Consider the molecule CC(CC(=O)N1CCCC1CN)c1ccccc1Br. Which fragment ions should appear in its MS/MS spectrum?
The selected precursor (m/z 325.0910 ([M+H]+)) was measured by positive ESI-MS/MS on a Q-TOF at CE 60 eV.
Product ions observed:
m/z 104.063,100; 84.081,44; 103.055,37; 182.981,36; 168.966,33; 77.039,12; 78.047,10; 89.039,4; 90.047,3; 82.066,2
